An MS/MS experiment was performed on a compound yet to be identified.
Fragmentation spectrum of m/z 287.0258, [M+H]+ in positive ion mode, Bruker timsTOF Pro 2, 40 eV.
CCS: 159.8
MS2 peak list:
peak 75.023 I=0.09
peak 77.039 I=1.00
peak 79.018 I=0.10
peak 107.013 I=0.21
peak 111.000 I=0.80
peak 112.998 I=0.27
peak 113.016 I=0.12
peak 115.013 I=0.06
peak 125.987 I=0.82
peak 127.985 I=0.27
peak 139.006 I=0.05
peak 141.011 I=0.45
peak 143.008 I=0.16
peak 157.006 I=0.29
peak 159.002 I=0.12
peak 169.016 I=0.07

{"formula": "C11H11ClN2O3S", "smiles": "COc1cc(S(=O)(=O)n2ccc(C)n2)ccc1Cl"}
